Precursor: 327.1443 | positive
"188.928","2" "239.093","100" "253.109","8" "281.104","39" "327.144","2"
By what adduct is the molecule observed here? [M+H]+. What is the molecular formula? C17H18N4O3. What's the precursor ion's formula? C17H19N4O3+. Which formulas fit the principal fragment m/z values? 281.104 C15H13N4O2+, 253.109 C14H13N4O+, 239.093 C13H11N4O+. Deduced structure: CCOC(=O)CCc1c(C)nc2nc(-c3ccccc3)[nH]n2c1=O. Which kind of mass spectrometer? Orbitrap ID-X. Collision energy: NCE 30%.
